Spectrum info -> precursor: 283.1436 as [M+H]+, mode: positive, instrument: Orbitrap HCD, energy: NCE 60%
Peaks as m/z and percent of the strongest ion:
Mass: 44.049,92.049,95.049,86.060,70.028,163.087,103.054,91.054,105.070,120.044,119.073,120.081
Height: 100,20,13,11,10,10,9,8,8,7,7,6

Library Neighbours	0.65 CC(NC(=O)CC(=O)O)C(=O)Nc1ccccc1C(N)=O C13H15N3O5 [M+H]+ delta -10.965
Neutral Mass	282.1368
Candidate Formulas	C17H18N2O2 (-1.8 ppm), C10H15FN8O (+3.7 ppm), C10H18N8S (-4.2 ppm); 10 CHNOPSFCl formulas within 5 ppm
Formula	C17H18N2O2
Fragments	92.049 C6H6N+; 86.060 C4H8NO+; 44.049 C2H6N+
Smiles	O=C(Nc1ccccc1)N1CCOCC1c1ccccc1
